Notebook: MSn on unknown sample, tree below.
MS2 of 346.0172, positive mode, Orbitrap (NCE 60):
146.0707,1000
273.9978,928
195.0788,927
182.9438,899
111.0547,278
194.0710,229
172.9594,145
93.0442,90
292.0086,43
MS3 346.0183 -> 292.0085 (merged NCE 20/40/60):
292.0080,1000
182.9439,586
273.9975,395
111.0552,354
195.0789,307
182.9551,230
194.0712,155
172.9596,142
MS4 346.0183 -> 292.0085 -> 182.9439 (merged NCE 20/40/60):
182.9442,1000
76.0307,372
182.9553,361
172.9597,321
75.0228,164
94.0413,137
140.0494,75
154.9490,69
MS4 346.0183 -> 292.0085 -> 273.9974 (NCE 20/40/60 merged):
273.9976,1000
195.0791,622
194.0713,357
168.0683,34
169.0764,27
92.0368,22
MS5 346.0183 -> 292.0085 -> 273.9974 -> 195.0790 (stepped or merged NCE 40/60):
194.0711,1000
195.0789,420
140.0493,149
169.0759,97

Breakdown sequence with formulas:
C15H13BrN3O2+ -(C3H2O)-> C12H11BrN3O+ -(C5H7N3)-> C7H4BrO+
C15H13BrN3O2+ -(C3H2O)-> C12H11BrN3O+ -(H2O)-> C12H9BrN3+ -(Br)-> C12H9N3+
{"adduct": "[M+H]+", "formula": "C15H12BrN3O2", "smiles": "O=C1CCN(C(=O)c2ccc(Br)cc2)c2cnccc2N1"}
